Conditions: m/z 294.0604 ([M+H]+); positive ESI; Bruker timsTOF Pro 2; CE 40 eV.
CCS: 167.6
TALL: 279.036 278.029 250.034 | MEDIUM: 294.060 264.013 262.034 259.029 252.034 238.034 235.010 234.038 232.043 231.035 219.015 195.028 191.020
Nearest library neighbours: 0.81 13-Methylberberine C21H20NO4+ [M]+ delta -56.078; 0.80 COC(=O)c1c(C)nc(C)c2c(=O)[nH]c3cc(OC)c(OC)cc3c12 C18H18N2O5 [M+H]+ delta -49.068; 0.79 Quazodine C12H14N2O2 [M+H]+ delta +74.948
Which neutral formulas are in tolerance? C14H12FNO3S (+3.2 ppm), C11H11ClF3N3O (-3.9 ppm), C10H12FNO8 (-5.4 ppm), C9H7N7O5 (+7.7 ppm), C7H13F2NO9 (-9.3 ppm); 52 CHNOPSFCl formulas within 10 ppm
Which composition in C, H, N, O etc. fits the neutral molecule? C14H12FNO3S
Which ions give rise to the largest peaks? 279.036 C13H10FNO3S+, 278.029 C13H9FNO3S+, 250.034 C12H9FNO2S+
SMILES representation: COC(=O)c1cnc(C=Cc2ccc(OC)c(F)c2)s1
